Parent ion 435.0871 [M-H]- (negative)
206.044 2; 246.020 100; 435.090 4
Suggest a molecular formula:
C22H17ClN4O4
For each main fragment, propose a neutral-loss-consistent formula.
246.020 C15H4NO3-
Write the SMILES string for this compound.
COc1ccc(-c2nnc(COc3ccc(NC(=O)c4cccnc4Cl)cc3)o2)cc1
Best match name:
2-CHLORO-N-(4-{[5-(4-METHOXYPHENYL)-1,3,4-OXADIAZOL-2-YL]METHOXY}PHENYL)PYRIDINE-3-CARBOXAMIDE
Instrument:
Orbitrap ID-X
Energy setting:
NCE 15
